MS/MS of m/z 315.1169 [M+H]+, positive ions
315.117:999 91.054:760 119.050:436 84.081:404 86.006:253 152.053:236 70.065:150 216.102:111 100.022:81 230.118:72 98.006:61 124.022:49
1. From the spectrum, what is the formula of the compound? C17H18N2O2S
2. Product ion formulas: 152.053 C8H10NS+, 119.050 C8H7O+, 91.054 C7H7+, 86.006 C3H4NS+, 84.081 C5H10N+
3. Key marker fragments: 91.054 = benzyl/tropylium, 84.081 = tetrahydropyridinium (piperidine type)
4. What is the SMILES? O=C(C1Cc2ccccc2O1)N1CCCCC1c1nccs1
5. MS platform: Bruker timsTOF Pro 2
6. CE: 20/40/60 eV combined
7. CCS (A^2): 168.4
